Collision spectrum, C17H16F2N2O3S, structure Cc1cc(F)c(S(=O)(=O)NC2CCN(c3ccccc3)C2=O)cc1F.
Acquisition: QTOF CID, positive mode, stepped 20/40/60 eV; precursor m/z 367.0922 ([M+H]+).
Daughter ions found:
strong (>30%): 106.0662 175.0034 367.0932
medium (5-30%): 77.0403 104.0504 105.0581 127.0363 130.0661 132.0817 143.0312 160.0768 174.0797 175.0874 190.9981 239.0497 296.0561
